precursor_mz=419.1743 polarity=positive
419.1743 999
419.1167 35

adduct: [M+H]+
formula: C20H26N4O4S
instrument: Orbitrap ID-X
collision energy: NCE 20%
